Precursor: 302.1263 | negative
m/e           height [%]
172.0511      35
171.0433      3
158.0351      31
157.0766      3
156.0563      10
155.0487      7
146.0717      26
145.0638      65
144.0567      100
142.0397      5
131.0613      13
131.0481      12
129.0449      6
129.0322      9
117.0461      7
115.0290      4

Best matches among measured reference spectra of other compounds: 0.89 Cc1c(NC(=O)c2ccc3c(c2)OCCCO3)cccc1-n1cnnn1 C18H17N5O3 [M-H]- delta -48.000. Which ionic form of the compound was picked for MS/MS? [M-H]-. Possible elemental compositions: C14H17N5O3 (+1.4 ppm), C11H24ClF2N3S (-3.9 ppm), C13H22ClN3O3 (-4.6 ppm); 29 CHNOPSFCl formulas within 10 ppm. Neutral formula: C14H17N5O3. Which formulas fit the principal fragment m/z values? 171.0433 C11H7O2-, 155.0487 C11H7O-, 144.0567 C8H6N3-, 142.0397 C8H4N3-. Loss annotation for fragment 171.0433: C3H9N5O. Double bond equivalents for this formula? 9. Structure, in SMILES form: Cc1c(NC(=O)C2OCCOC2C)cccc1-n1cnnn1. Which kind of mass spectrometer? Bruker timsTOF Pro 2. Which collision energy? 60 eV. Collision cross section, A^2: 172.1.
